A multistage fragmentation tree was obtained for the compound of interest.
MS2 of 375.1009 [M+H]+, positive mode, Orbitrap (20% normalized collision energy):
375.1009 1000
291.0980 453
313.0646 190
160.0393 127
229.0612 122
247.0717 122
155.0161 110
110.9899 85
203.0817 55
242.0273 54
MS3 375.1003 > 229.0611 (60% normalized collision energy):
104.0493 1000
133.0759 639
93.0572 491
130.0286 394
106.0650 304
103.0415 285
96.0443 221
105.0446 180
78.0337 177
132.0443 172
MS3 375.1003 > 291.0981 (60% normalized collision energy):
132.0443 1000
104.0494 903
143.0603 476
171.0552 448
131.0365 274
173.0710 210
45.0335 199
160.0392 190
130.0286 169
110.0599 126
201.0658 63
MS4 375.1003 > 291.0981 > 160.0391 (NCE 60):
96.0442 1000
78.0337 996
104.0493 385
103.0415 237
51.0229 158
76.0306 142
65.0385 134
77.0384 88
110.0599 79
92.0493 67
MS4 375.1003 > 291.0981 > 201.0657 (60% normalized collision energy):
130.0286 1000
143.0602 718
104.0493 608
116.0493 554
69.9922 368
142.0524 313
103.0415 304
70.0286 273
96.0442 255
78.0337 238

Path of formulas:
C18H19N2O5S+ -(C6H10O2S)-> C12H9N2O3+
C18H19N2O5S+ -(C4H4S)-> C14H15N2O5+ -(C5H9NO3)-> C9H6NO2+
C18H19N2O5S+ -(C4H4S)-> C14H15N2O5+ -(C3H6O3)-> C11H9N2O2+
1. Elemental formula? C18H18N2O5S
2. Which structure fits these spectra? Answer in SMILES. O=C(C1=C(O)C(=O)N(CCOCCO)C1c1ccccn1)c1cccs1
